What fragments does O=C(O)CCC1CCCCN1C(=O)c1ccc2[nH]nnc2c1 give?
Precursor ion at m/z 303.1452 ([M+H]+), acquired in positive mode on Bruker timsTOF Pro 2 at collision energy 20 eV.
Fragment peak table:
peaks = [(146.035,100),(140.108,24),(303.146,24),(158.118,12),(118.029,5),(285.136,3)]
Ion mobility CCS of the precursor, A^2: 170.9
